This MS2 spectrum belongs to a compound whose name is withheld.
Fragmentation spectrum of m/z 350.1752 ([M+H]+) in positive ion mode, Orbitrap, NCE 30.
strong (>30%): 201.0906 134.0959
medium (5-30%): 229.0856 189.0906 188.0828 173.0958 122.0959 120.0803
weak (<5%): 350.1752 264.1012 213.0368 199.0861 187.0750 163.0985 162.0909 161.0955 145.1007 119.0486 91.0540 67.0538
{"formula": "C22H23NO3", "smiles": "Cc1ccc(C)c(NC(=O)COc2ccc3oc4c(c3c2)CCCC4)c1"}
